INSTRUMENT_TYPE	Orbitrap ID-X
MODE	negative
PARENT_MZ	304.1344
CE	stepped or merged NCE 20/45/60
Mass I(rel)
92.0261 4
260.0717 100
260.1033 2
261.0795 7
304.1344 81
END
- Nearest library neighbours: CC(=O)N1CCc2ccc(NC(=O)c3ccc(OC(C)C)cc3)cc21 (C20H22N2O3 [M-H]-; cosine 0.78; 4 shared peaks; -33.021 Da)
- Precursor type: [M-H]-
- Provide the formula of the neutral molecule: C20H19NO2
- What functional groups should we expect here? amide, benzene ring
- SMILES: CC(C)Oc1ccc(C(=O)Nc2ccc3ccccc3c2)cc1
